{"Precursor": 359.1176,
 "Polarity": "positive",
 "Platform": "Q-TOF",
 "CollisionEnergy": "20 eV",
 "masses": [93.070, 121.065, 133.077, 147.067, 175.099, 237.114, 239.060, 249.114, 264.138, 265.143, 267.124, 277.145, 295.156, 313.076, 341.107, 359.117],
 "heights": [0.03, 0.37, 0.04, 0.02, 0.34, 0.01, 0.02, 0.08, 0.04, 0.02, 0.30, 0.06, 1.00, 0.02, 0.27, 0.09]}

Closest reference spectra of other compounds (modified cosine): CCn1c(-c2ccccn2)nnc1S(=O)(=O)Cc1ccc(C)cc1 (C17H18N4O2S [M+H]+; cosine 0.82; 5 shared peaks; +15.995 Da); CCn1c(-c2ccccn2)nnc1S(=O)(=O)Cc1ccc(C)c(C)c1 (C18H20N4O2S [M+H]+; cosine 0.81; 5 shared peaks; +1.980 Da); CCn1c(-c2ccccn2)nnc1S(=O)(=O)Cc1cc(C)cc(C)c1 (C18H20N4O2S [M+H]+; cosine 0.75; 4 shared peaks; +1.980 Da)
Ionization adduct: [M+H]+
Formula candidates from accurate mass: C17H24ClO4P (+0.7 ppm), C17H18N4O3S (+1.0 ppm), C10H21ClFN6O3P (+5.0 ppm), C16H21Cl2FN4 (-6.7 ppm); 103 CHNOPSFCl formulas within 10 ppm
So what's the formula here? C17H18N4O3S
Translate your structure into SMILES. n1nc(S(=O)(=O)Cc2ccc(CO)cc2)n(CC)c1-c1ccccn1
Name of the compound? [4-({[4-ethyl-5-(pyridin-2-yl)-4H-1,2,4-triazol-3-yl]sulfonyl}methyl)phenyl]methanol
